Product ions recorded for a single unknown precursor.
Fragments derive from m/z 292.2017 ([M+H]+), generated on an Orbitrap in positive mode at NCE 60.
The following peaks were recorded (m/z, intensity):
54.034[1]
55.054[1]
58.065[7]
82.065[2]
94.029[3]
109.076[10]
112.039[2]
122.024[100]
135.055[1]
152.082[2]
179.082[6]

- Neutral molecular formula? C16H25N3O2
- What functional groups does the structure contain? amide; tertiary amine; pyridine
- Inferred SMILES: CN(C(C)CNC(=O)c1ccc(OC(C)C)nc1)C1CC1
